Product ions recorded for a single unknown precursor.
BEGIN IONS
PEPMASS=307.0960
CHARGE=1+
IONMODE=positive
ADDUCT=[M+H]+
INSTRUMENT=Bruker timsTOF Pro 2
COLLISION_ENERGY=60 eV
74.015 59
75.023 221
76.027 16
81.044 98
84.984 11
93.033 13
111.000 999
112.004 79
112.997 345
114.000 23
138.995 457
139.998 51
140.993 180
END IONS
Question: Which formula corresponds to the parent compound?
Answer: C14H15ClN4O2
Question: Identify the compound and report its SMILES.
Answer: O=C(Cn1cccn1)NCCNC(=O)c1ccccc1Cl
